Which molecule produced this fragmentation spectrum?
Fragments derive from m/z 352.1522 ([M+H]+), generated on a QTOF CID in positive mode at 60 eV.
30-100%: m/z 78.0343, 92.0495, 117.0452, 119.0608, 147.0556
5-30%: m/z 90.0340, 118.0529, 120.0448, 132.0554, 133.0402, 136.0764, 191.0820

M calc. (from [M+H]+): 352.1522 - 1.0073 = 351.1449 Da
Only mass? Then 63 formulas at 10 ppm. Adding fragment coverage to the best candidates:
C17H17N7O2 +1.6 ppm, 100%
C14H18FN7O3 -1.7 ppm, 100%
C17H25N3OS2 +2.9 ppm, 100%
C15H22N5O3P -3.1 ppm, 100%
C16H21N3O6 +5.4 ppm, 100%
Equally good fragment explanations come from C17H17N7O2 and C16H21N3O6. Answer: C17H17N7O2, with +1.6 ppm error and RDBE 13.
Peak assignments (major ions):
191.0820 C10H11N2O2+, loss of C7H7N5
147.0556 C8H7N2O+, loss of C9H11N5O
120.0448 C7H6NO+, loss of C10H12N6O
119.0608 C7H7N2+, loss of C10H11N5O2
117.0452 C7H5N2+, loss of C10H13N5O2
92.0495 C6H6N+, loss of C11H12N6O2
78.0343 C5H4N+, loss of C12H14N6O2
Annotation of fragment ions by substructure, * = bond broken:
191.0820 *C(=O)c1ccc(N2CCOCC2)nc1
120.0448 *C(=O)Nc1cccc(*)c1
92.0495 *Nc1cccc(*)c1
78.0343 *c1ccc(*)nc1
Candidate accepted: O=C(Nc1cccc(-n2cnnn2)c1)c1ccc(N2CCOCC2)nc1, C17H17N7O2.
